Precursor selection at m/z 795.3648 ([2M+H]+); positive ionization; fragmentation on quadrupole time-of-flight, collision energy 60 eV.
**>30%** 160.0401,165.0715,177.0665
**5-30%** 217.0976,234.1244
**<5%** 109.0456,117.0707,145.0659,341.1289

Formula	C22H24FN3O3
Smiles	O=C(NCc1cccc(C(=O)NC2CC2)c1)NC1CCCOc2c(F)cccc21
